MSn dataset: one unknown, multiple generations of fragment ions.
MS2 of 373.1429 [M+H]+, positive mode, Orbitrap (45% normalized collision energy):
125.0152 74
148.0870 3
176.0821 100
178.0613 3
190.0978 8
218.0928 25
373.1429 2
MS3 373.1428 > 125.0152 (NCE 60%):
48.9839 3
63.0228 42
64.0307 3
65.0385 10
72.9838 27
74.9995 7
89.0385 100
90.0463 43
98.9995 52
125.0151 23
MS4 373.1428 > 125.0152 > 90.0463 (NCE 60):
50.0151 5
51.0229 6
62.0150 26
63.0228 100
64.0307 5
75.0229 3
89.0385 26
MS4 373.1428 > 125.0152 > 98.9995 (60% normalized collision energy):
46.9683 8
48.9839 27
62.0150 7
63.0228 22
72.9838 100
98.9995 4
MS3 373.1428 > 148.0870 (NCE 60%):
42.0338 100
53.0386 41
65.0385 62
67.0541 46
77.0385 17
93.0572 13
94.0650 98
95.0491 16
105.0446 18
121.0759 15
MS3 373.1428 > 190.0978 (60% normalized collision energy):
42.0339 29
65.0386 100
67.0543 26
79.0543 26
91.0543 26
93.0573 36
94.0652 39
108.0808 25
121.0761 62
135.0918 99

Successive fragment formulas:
C19H22ClN4O2+ -(C12H16N4O2)-> C7H6Cl+ -(Cl)-> C7H6+
C19H22ClN4O2+ -(C12H16N4O2)-> C7H6Cl+ -(C2H2)-> C5H4Cl+
C19H22ClN4O2+ -(C11H12ClNO2)-> C8H10N3+
C19H22ClN4O2+ -(C9H10ClNO)-> C10H12N3O+
- Which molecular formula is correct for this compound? C19H21ClN4O2
- Proposed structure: c1(CN(C)C(=O)CCc2c(C)nc3cc(=O)[nH]n3c2C)ccc(Cl)cc1
